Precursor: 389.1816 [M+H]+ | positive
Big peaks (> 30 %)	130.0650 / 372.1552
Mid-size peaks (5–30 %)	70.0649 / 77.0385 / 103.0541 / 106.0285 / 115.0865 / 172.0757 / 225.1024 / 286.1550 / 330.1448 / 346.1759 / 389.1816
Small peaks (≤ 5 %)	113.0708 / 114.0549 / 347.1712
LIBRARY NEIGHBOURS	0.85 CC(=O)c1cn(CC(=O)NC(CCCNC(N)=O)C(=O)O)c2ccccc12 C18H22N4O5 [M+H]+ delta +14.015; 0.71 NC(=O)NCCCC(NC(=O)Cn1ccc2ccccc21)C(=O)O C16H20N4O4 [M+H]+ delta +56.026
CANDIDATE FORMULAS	C19H24N4O5 (-0.9 ppm), C15H20F4N8 (-1.0 ppm), C13H25N8O4P (+1.8 ppm), C14H33ClN4O2S2 (+2.5 ppm), C16H33FO5S2 (-2.6 ppm); 47 CHNOPSFCl formulas within 5 ppm
FORMULA	C19H24N4O5
NEUTRAL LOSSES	H3N (ammonia) to 372.1552
RDBE	10
CLASS	Organic acids and derivatives > Carboxylic acids and derivatives > Amino acids, peptides, and analogues
SMILES	O=C(N)NCCCC(NC(=O)CCn1cc(C(C)=O)c2ccccc21)C(=O)O
INSTRUMENT	Orbitrap ID-X, MSn scans merged into one pseudo-MS2
COLLISION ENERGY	stepped or merged NCE 15/20/40/60
